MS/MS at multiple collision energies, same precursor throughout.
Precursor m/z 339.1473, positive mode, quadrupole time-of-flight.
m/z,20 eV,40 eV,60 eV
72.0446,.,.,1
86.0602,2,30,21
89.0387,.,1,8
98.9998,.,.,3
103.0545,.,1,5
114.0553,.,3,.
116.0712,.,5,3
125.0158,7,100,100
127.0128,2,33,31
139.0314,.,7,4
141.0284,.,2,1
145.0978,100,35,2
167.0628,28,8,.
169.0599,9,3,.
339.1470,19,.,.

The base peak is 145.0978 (C6H13N2O2+) when the collision energy is low and 125.0158 (C7H6Cl+) when it is high.
1. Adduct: [M+H]+
2. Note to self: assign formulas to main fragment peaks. 167.0628 C10H12Cl+, 145.0978 C6H13N2O2+, 125.0158 C7H6Cl+, 86.0602 C4H8NO+
3. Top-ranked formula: C17H23ClN2O3
4. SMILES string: CNC(=O)C1CN(C(=O)C(c2cccc(Cl)c2)C(C)C)CCO1
